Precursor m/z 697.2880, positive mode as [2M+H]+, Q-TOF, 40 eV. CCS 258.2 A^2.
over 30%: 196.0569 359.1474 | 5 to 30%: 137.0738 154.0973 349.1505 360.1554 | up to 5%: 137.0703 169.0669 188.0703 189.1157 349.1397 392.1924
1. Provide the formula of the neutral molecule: C17H18F2N4O2
2. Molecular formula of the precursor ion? C34H37F4N8O4+
3. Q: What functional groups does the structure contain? amide, lactam, benzene ring, pyrazole, aryl fluoride
4. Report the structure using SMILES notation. CC(C)c1[nH]ncc1C(=O)NC1CC(=O)N(c2c(F)cccc2F)C1
